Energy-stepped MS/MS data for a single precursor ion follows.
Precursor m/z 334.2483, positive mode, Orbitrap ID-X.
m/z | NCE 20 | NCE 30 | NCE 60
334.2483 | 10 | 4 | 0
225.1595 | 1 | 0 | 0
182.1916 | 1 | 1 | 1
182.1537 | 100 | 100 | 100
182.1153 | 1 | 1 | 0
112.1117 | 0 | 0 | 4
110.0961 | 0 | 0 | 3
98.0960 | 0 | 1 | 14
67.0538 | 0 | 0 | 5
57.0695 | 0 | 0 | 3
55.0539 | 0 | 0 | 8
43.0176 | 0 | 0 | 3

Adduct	[M+H]+
Fragments	182.1537 C11H20NO+; 98.0960 C6H12N+
Formula	C19H31N3O2
Smiles	CC(C)(C)c1ccc(OCC2CCN(CC3CCOC3)CC2)nn1
